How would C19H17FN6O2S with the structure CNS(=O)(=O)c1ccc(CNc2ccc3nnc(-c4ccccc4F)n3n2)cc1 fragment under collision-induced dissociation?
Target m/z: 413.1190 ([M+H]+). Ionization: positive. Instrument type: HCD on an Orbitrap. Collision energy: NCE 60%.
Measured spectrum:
strong (>30%): 229.0760 120.0805
medium (5-30%): 318.1153 215.0728 91.0539 90.0461 89.0383 54.0336
